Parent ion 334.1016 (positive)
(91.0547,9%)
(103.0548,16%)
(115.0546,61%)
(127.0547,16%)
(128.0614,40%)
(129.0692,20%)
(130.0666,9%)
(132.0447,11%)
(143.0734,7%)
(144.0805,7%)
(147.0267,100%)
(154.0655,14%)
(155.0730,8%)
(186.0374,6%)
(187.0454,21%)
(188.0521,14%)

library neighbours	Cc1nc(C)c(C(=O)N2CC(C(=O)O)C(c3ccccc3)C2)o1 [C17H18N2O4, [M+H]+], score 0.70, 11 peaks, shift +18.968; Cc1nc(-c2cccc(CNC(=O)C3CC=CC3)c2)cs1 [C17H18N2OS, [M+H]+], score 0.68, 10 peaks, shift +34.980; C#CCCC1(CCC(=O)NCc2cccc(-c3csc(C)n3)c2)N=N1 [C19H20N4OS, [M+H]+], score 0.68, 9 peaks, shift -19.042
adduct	[M+H]+
formula	C19H15N3OS
smiles	O=c1c2ccccc2cnn1Cc1nc(Cc2ccccc2)cs1
instrument	Bruker timsTOF Pro 2
collision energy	60 eV
ccs	172.8
